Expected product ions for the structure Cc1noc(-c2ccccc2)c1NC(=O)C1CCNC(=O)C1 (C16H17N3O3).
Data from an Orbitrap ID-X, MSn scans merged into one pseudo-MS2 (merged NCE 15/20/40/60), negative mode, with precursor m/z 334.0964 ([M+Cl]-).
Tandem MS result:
strong (>30%): 173.0720 [C10H9N2O-] 298.1197 [C16H16N3O3-]
medium (5-30%): 41.9983 [CNO-] 114.0559 [C5H8NO2-] 131.0377 160.0404 [C9H6NO2-] 199.0511 [C11H7N2O2-] 200.0591 201.0669 [C11H9N2O2-] 230.0823 257.0932 [C14H13N2O3-]
weak (<5%): 132.0456
